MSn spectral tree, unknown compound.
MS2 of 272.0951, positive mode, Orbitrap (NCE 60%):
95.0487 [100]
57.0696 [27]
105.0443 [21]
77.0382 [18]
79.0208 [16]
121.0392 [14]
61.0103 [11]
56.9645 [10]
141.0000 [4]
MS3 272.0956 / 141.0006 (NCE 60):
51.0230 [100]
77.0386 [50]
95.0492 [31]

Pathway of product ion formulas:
C12H18NO4S+, minus C6H13NO2 gives C6H5O2S+
1. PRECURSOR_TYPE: [M+H]+
2. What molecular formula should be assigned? C12H17NO4S
3. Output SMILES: CC(C)CN(CC(=O)O)S(=O)(=O)c1ccccc1
